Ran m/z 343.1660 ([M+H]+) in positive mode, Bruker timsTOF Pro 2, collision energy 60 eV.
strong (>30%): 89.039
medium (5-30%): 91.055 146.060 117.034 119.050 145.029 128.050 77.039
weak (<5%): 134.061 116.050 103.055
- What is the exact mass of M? 342.1580
- Which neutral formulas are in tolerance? C16H23FN2O5 (-1.1 ppm), C19H22N2O4 (+2.2 ppm), C9H26N8O2S2 (-9.6 ppm); 56 CHNOPSFCl formulas within 10 ppm
- What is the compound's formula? C19H22N2O4
- Write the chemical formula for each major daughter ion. 146.060 C9H8NO+; 91.055 C7H7+; 89.039 C7H5+
- Characteristic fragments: 91.055 = benzyl/tropylium; 77.039 = phenyl
- Structure, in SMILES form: c12ccccc1C(C(=O)N1CC(C(=O)OC)C(C3CC3)C1)CNC2=O
